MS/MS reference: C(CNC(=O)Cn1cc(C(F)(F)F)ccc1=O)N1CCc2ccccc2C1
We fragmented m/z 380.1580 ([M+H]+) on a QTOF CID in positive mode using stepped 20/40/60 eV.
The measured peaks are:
117.070  3
134.097  11 C9H12N+
146.022  6 C6H3F3N+
148.037  52 C6H5F3N+
160.113  14 C11H14N+
176.032  45 C7H5F3NO+
177.139  4 C11H17N2+
203.043  18 C8H6F3N2O+
204.027  19 C8H5F3NO2+
227.063  14 C10H9F2N2O2+
247.070  53 C10H10F3N2O2+
380.159  100 C19H21F3N3O2+
Ion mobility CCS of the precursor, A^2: 179.1
